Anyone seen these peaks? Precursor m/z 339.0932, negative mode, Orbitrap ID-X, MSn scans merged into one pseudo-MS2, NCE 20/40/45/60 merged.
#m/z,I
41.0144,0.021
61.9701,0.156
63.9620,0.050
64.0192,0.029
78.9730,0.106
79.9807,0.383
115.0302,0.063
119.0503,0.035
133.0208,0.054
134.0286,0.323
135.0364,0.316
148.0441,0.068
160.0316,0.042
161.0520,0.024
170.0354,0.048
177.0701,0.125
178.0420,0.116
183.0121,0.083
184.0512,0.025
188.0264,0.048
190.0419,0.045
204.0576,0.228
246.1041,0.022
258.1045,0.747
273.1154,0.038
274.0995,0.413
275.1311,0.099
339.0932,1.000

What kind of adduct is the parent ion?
[M-H]-
Molecular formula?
C14H17FN4O3S
Putative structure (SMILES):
C(=O)(c1cc2nc[nH]c2cc1F)N1CCCC(CS(N)(=O)=O)C1
